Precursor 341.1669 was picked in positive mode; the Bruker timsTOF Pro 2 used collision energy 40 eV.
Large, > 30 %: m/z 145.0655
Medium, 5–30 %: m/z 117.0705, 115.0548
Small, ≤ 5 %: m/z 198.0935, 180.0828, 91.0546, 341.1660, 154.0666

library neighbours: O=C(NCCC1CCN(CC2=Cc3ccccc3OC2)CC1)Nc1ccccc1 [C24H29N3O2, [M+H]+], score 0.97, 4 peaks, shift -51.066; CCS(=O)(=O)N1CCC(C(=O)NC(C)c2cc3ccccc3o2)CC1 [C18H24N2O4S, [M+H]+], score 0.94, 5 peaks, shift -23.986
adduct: [M+H]+
candidate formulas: C12H23ClF2N6O (+1.9 ppm), C20H21FN2O2 (+2.7 ppm), C17H25FN2O2S (-7.2 ppm); 46 CHNOPSFCl formulas within 10 ppm
formula: C20H21FN2O2
groups: amide, aniline nitrogen, benzene ring, morpholine, aryl fluoride
smiles: O=C(Nc1cc(F)cc(N2CCOCC2)c1)c1ccc2c(c1)CCC2
name: N-[3-fluoro-5-(morpholin-4-yl)phenyl]-2,3-dihydro-1H-indene-5-carboxamide
